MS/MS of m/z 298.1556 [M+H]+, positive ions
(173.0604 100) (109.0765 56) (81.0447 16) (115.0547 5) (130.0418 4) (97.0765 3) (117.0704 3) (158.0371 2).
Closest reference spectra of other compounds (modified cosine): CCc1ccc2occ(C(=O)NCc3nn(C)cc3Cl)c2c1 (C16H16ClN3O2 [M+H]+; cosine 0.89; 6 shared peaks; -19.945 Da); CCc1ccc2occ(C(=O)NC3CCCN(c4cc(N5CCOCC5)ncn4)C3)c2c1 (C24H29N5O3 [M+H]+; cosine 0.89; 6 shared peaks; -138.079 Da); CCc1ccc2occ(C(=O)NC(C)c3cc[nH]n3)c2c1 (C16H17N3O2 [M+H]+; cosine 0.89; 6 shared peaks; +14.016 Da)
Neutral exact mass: 297.1477
What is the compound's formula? C17H19N3O2
Any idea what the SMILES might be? C(C)n1ccnc1CNC(=O)c1coc2ccc(CC)cc12
Which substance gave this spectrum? 5-ethyl-N-[(1-ethyl-1H-imidazol-2-yl)methyl]-1-benzofuran-3-carboxamide
Which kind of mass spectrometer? Bruker timsTOF Pro 2
Collision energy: 40 eV
Collision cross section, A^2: 176.1
